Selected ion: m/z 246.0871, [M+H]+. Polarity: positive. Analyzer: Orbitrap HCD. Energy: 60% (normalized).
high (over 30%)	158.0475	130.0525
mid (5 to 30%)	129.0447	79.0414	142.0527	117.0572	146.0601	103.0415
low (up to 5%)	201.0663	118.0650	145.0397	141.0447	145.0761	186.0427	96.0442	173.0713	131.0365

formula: C12H11N3O3
smiles: COc1cc(C(N)=O)nc(-c2ccccn2)c1O
name: Dipyrimicin B
